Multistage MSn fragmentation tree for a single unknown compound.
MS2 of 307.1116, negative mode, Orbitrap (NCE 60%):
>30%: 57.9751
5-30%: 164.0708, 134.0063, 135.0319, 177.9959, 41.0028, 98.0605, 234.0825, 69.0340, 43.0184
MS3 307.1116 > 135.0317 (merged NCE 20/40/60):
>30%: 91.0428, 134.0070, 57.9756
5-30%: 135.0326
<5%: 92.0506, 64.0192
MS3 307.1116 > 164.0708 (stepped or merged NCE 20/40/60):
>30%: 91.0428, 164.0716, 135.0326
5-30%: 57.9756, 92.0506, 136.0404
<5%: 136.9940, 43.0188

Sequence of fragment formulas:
C15H19N2O3S- -(C8H14NOS)-> C7H5NO2-
C15H19N2O3S- -(C6H9NOS)-> C9H10NO2-
{"adduct": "[M-H]-", "formula": "C15H20N2O3S", "smiles": "C1CC(O)CCN1C(=S)Nc1ccc(C(=O)OCC)cc1"}
